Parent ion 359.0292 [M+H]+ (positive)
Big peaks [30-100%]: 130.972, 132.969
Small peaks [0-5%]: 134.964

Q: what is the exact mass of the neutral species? 358.0213. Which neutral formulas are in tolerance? C14H15ClN2O3S2 (+1.8 ppm), C10H14ClF2N4O2PS (-3.5 ppm), C13H10ClF2N4O2P (+5.9 ppm), C9H13ClF2N6OS2 (-8.3 ppm), C10H8F5N4O3P (-9.8 ppm); 175 CHNOPSFCl formulas within 10 ppm. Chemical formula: C14H15ClN2O3S2. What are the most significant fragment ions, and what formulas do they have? 130.972 C5H4ClS+. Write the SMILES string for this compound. N1(S(=O)(=O)c2ccc(=O)n(Cc3sccc3Cl)c2)CCCC1. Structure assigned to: 1-[(3-chlorothiophen-2-yl)methyl]-5-(pyrrolidine-1-sulfonyl)-1,2-dihydropyridin-2-one. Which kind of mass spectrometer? Bruker timsTOF Pro 2. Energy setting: 40 eV. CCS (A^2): 176.8.
